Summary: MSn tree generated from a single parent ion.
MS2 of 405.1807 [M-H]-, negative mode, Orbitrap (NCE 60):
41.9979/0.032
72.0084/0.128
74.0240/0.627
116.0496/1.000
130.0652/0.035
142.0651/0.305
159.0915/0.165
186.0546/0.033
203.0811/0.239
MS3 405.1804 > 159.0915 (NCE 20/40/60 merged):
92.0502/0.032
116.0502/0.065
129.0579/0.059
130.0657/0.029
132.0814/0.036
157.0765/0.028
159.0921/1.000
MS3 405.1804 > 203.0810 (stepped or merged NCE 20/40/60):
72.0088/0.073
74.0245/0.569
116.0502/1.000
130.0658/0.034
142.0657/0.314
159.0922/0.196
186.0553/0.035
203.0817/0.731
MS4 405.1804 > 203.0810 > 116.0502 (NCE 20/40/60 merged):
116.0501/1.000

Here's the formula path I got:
C24H25N2O4- -(C14H14O4)-> C10H11N2-
C24H25N2O4- -(C13H14O2)-> C11H11N2O2- -(C3H5NO2)-> C8H6N-
- Which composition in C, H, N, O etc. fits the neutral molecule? C24H26N2O4
- Resolved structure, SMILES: CC1(C)CCc2cc(CC(=O)NC(Cc3c[nH]c4ccccc34)C(=O)O)ccc2O1
